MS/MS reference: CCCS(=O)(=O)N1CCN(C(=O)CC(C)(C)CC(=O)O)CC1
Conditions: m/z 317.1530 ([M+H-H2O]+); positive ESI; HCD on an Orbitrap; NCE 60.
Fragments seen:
LARGE: m/z 55.0540 / 69.0695 / 79.0208 / 83.0487 / 85.0756 / 86.0834 / 113.0704
MEDIUM: m/z 61.0103 / 70.0648 / 71.0600 / 87.0912 / 128.1063 / 140.1066 / 157.0105 / 193.1001
